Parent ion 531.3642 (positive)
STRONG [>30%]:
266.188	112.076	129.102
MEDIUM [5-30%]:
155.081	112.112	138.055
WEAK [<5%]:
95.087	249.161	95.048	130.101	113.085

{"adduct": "[2M+H]+", "formula": "C14H23N3O2", "groups": "amide, urea", "smiles": "NC(=O)C1CCC(NC(=O)NC2CC3CCCC32)C1", "instrument": "Bruker timsTOF Pro 2", "collision_energy": "stepped 20/40/60 eV", "ccs": "240.6"}
